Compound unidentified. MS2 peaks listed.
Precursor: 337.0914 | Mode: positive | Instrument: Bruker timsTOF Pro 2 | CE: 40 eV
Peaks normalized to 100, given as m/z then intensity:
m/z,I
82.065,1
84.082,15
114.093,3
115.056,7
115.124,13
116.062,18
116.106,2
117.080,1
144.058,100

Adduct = [M+H]+
Formula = C16H21BrN2O
Smiles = CNCC1CCN(C(=O)C2CC2c2ccc(Br)cc2)C1
